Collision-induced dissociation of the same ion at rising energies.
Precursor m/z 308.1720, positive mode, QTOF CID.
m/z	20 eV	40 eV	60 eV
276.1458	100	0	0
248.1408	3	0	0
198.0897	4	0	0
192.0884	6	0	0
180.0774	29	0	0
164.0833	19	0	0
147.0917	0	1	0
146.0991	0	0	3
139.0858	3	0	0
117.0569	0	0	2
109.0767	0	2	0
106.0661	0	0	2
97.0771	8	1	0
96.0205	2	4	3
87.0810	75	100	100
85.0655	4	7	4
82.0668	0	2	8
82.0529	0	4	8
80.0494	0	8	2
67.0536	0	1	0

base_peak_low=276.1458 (C13H18N5O2+); base_peak_high=87.0810 (C5H11O+)
Question: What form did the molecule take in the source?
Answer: [M+H]+
Question: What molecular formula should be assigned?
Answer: C14H21N5O3
Question: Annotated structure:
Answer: C1CC(n2cc(-c3nc(C(C)(CC)OC)no3)nn2)CCO1
